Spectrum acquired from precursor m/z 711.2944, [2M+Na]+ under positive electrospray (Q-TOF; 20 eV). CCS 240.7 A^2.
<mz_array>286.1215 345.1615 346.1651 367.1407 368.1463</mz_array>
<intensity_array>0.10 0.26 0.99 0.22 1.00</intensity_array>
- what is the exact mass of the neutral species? 344.1536
- Which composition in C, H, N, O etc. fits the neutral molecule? C19H21FN2O3
- Which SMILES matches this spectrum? O=C(NC1CCCOc2c(F)cccc21)N(Cc1ccoc1)C1CC1
